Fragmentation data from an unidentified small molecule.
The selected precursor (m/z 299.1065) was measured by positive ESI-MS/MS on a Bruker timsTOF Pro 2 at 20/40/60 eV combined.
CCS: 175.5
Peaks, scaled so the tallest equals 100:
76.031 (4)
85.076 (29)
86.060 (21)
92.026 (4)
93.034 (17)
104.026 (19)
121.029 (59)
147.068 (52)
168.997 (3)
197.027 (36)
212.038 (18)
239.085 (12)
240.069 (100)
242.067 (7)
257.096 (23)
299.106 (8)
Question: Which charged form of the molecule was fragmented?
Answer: [M+H]+
Question: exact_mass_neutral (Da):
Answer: 298.0987
Question: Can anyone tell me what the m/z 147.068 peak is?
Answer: C9H9NO+
Question: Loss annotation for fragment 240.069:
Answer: C2H5NO
Question: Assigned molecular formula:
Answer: C13H18N2O4S
Question: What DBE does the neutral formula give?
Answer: 6
Question: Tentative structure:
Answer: CCS(=O)(=O)c1ccc(C(=O)NCCNC(C)=O)cc1
Question: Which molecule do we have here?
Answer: N-(2-{[4-(ethanesulfonyl)phenyl]formamido}ethyl)acetamide
